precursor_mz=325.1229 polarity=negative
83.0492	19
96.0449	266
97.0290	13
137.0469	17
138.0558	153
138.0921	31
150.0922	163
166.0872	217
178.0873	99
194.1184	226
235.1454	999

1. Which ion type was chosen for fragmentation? [M-H]-
2. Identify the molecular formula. C15H22N2O4S
3. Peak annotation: 235.1454 C13H19N2O2-; 166.0872 C9H12NO2-; 96.0449 C5H6NO-
4. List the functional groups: carboxylic acid; amide; lactam; thioether
5. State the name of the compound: 3-(1-cyclopentyl-5-oxopyrrolidine-3-amido)thiolane-3-carboxylic acid
6. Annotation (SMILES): O=C(NC1(C(=O)O)CCSC1)C1CC(=O)N(C2CCCC2)C1
7. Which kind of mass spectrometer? Bruker timsTOF Pro 2
8. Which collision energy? 40 eV
9. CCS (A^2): 197.0
